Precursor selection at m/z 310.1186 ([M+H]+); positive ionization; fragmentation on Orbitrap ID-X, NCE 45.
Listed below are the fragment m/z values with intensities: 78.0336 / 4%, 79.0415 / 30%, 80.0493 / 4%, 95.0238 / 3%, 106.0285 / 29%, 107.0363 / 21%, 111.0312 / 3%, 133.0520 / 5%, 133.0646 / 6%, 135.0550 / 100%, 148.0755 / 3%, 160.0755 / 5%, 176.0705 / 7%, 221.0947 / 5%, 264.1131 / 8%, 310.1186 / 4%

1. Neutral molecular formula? C17H15N3O3
2. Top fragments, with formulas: 264.1131 C16H14N3O+; 135.0550 C7H7N2O+; 107.0363 C6H5NO+; 106.0285 C6H4NO+; 79.0415 C5H5N+
3. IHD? 12
4. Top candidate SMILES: COc1ccc(-c2cc(CNC(=O)c3ccncc3)no2)cc1
